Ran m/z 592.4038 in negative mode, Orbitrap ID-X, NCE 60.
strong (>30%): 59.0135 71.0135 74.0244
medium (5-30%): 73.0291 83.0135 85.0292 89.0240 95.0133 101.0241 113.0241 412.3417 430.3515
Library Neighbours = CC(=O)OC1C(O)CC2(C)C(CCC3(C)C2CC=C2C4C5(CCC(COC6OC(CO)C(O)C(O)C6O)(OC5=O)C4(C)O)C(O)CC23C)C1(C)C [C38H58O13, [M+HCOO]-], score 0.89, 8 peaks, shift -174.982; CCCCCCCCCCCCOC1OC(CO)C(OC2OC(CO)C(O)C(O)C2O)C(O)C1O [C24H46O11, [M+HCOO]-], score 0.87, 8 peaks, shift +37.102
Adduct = [M-H]-
Candidate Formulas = C29H57ClF5N3O (+0.1 ppm), C29H58Cl2FN7 (-0.7 ppm), C30H55N7O3S (+4.0 ppm), C30H59NO10 (-4.8 ppm); 51 CHNOPSFCl formulas within 5 ppm
Formula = C30H59NO10
Precursor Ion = C30H58NO10-
Fragments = 113.0241 C5H5O3-; 101.0241 C4H5O3-; 89.0240 C3H5O3-; 85.0292 C4H5O2-; 74.0244 C2H4NO2-; 73.0291 C3H5O2-; 71.0135 C3H3O2-; 59.0135 C2H3O2-
Groups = carboxylic acid; alcohol; secondary amine; glycoside; long alkyl chain
Smiles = CC(O)C(CCCCCCCCCCCCCCCCC(O)C(C)NCC(=O)O)OC1OC(CO)C(O)C(O)C1O
